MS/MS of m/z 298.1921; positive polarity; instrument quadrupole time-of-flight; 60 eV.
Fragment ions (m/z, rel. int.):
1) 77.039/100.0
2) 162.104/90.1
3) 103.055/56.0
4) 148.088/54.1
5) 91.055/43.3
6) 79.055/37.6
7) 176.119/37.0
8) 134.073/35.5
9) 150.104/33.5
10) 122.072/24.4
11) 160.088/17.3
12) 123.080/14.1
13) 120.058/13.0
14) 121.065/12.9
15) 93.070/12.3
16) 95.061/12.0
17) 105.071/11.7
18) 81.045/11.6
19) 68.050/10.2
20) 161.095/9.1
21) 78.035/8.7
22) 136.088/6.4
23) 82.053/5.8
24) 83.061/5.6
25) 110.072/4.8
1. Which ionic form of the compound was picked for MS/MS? [M+H]+
2. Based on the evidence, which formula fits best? C18H23N3O
3. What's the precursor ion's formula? C18H24N3O+
4. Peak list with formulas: 162.104 C9H12N3+; 148.088 C8H10N3+; 103.055 C8H7+; 91.055 C7H7+; 77.039 C6H5+
5. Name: 3,5-dicyclopropyl-1-[2-(3-ethylphenoxy)ethyl]-1H-1,2,4-triazole
6. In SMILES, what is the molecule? CCc1cccc(OCCn2nc(C3CC3)nc2C2CC2)c1
